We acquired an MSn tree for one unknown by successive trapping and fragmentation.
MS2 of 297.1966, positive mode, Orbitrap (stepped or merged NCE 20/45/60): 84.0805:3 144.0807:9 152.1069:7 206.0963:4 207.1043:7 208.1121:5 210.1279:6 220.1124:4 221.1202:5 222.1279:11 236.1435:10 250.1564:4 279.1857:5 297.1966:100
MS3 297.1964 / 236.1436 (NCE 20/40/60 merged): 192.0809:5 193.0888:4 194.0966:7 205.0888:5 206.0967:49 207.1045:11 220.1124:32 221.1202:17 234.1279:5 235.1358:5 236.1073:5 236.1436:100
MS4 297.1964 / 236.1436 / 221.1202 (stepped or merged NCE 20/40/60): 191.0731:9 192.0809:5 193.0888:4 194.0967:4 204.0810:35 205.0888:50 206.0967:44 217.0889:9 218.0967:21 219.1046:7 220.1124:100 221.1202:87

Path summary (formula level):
C19H25N2O+, minus C2H7NO gives C17H18N+, minus CH3 gives C16H15N+
- In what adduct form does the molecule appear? [M+H]+
- Identify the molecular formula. C19H24N2O
- What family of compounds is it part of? Eburnan-type alkaloids
- Structure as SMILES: CCC12CCCN3CCc4c(n(c5ccccc45)C(O)C1)C32
- Known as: 14-Isoeburnamine
